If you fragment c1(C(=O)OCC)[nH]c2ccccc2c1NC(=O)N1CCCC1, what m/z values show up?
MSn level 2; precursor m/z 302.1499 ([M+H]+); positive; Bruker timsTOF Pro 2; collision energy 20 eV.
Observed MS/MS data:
Mass: 72.081; 98.061; 185.035; 203.046; 231.077; 256.109; 302.150
rel. int.: 18; 100; 19; 4; 27; 31; 20
assignment: C4H10N+; C5H8NO+; C10H5N2O2+; C10H7N2O3+; C12H11N2O3+; C14H14N3O2+; C16H20N3O3+
Collision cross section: 171.4
